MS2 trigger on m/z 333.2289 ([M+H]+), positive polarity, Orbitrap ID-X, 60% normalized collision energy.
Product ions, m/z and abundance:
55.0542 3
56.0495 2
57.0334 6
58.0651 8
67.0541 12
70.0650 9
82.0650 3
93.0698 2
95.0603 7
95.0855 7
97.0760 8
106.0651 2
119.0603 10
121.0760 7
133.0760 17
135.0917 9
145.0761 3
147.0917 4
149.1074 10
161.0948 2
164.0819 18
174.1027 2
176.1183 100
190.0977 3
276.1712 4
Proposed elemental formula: C18H28N4O2. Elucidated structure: CN1CCN(c2cccc(C(=O)NCC3(C)CCCCO3)n2)CC1.
